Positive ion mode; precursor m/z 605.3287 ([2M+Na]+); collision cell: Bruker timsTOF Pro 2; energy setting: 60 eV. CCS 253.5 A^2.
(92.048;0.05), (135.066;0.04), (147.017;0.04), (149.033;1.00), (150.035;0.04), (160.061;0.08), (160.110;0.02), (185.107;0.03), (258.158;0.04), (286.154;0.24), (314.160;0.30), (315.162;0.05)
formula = C14H21N5O2
precursor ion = C28H42N10NaO4+
fragments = 160.061 C7H6N5+; 92.048 C4H7NNa+
smiles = NC(=O)Cn1cc(C(=O)N2CCCC2C2CCCC2)nn1
